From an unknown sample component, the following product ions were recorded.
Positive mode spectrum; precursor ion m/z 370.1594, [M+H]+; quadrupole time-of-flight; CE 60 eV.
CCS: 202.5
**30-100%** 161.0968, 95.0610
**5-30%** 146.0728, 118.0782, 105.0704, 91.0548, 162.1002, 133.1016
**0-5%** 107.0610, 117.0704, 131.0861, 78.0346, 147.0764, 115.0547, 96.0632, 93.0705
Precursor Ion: C20H24N3O2S+
Fragments: 161.0968 C11H13O+; 146.0728 C8H8N3+; 133.1016 C10H13+; 118.0782 C9H10+; 107.0610 C6H7N2+; 95.0610 C5H7N2+
Formula: C20H23N3O2S
Groups: amide; thioether; benzene ring; pyridine
Name: 3-(4-tert-butylbenzoyl)-N-(pyridin-4-yl)-1,3-thiazolidine-4-carboxamide
Smiles: CC(C)(C)c1ccc(C(=O)N2CSCC2C(=O)Nc2ccncc2)cc1
